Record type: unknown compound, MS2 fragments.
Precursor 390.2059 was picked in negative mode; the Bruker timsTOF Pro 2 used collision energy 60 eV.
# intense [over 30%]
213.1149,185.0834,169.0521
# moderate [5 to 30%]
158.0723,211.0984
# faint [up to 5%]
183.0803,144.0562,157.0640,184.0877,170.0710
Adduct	[M-H]-
Neutral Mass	391.2121
Precursor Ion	C21H24N7O-
Fragments	213.1149 C12H13N4-; 211.0984 C12H11N4-; 185.0834 C10H9N4-; 169.0521 C9H5N4-; 158.0723 C9H8N3-
Formula	C21H25N7O
Rdbe	13
Groups	urea; benzene ring; pyrrolidine; pyrimidine
Name	N-(2-tert-butylpyrimidin-5-yl)-2-(3-phenyl-1H-1,2,4-triazol-5-yl)pyrrolidine-1-carboxamide
Smiles	N(C(=O)N1CCCC1c1nc(-c2ccccc2)n[nH]1)c1cnc(C(C)(C)C)nc1
